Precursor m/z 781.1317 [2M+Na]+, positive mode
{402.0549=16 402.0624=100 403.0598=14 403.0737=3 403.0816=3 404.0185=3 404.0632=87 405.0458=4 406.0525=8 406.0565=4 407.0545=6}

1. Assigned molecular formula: C15H15Cl2N7O
2. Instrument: Bruker timsTOF Pro 2
3. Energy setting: 20 eV
4. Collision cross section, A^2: 285.3
